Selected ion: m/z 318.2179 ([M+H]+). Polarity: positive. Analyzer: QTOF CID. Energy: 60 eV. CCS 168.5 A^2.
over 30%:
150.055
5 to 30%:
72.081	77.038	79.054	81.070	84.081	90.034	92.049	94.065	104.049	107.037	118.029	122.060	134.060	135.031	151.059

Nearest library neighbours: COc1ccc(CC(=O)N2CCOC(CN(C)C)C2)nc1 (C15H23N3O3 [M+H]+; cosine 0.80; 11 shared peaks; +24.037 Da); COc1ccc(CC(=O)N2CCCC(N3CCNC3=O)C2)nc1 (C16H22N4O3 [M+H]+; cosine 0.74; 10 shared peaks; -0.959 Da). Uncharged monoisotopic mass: 317.2103. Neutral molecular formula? C18H27N3O2. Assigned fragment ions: 150.055 C8H8NO2+; 118.029 C7H4NO+; 94.065 C6H8N+; 79.054 C6H7+; 72.081 C4H10N+. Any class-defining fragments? 84.081 = tetrahydropyridinium (piperidine type). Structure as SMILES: COc1cc(CC(=O)N2CCC(C)(N3CCCC3)CC2)ccn1. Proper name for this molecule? 2-(2-methoxypyridin-4-yl)-1-[4-methyl-4-(pyrrolidin-1-yl)piperidin-1-yl]ethan-1-one.
